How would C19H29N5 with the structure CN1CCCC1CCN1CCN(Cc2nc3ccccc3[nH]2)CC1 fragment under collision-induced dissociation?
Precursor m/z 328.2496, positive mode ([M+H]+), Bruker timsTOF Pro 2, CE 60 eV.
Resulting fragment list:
tall, > 30 %	70.065 [C4H8N+]; 84.081 [C5H10N+]; 98.084 [C5H10N2+]; 112.112 [C7H14N+]; 131.060 [C8H7N2+]
medium, 5–30 %	82.065 [C5H8N+]; 83.060 [C4H7N2+]; 97.074 [C5H9N2+]; 111.091 [C6H11N2+]; 113.107 [C6H13N2+]
short, ≤ 5 %	104.048; 119.062 [C7H7N2+]; 145.074 [C9H9N2+]; 186.102 [C11H12N3+]
CCS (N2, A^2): 178.2
